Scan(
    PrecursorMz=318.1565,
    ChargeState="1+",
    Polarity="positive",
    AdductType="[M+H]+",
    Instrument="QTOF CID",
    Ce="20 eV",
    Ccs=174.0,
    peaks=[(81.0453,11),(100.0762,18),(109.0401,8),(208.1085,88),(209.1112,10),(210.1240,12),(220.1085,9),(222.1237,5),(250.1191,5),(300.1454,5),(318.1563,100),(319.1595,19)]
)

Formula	C15H19N5O3
Smiles	CC1OCCN(C(=O)Cn2cccn2)C1c1nc(C2CC2)no1
